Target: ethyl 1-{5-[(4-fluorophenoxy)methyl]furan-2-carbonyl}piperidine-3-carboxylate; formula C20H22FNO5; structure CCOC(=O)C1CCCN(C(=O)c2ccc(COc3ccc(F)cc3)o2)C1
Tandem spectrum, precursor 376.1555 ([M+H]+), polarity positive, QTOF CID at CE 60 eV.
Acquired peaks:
mz  INTENSITY  assignment
80.0260  0.83  C5H4O+
81.0339  0.64  C5H5O+
84.0811  0.18  C5H10N+
94.0658  0.25
97.0293  0.15
108.0215  1.00
109.0456  0.13  C7H6F+
115.0550  0.52
133.0457  0.18
135.0612  0.31
163.0565  0.41  C10H8FO+
208.0978  0.23
